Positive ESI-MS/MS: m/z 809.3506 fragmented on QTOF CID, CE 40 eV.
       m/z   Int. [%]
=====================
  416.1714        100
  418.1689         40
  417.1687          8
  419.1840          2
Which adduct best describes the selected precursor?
[2M+Na]+
State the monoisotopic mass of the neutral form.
393.1819
Formula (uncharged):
C20H28ClN3O3
